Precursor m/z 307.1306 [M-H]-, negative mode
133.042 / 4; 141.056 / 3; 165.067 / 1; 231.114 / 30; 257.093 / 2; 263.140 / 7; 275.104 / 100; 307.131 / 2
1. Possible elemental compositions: C15H20N2O5 (+2.1 ppm), C13H17FN6O2 (-5.9 ppm), C15H21ClN4O (-8.2 ppm); 31 CHNOPSFCl formulas within 10 ppm
2. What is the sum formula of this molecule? C15H20N2O5
3. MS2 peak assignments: 275.104 C14H15N2O4-, 263.140 C14H19N2O3-, 231.114 C13H15N2O2-, 133.042 C7H5N2O-
4. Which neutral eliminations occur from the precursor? CH4O (methanol) to 275.104, CO2 (carbon dioxide) to 263.140
5. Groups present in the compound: carboxylic acid; amide; methoxy; carbamate; benzene ring
6. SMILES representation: COC(=O)Nc1ccc(NC(=O)CC(C)(C)CC(=O)O)cc1
7. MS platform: Bruker timsTOF Pro 2
8. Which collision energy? 20 eV
9. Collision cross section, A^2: 179.5
